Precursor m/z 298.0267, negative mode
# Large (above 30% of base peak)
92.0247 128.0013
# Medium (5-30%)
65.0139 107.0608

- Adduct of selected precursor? [M+Cl]-
- Formulas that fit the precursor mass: C10H10N5O2P (+0.3 ppm), C11H10ClN5O (-0.3 ppm), C10H14ClNO5 (+4.7 ppm); 16 CHNOPSFCl formulas within 5 ppm
- Which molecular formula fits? C11H10ClN5O
- Lost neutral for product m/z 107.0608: C5H3Cl2N3O
- From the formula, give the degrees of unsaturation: 9
- Structure, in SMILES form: Cc1ccc(NC(=O)Nc2cncc(Cl)n2)cn1
- Instrument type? Orbitrap ID-X
- Which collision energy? NCE 60%
